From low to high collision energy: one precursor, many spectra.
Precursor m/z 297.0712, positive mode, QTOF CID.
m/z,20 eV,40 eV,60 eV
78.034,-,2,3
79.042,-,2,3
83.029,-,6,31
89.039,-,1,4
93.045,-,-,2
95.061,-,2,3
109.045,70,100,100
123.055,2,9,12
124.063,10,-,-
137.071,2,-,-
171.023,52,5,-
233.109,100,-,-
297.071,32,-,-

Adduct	[M+H]+
Fragments	171.023 C6H7N2O2S+; 124.063 C6H8N2O+; 123.055 C6H7N2O+; 109.045 C7H6F+
Formula	C13H13FN2O3S
Smiles	c1(F)cccc(CS(=O)(=O)Nc2ncccc2OC)c1
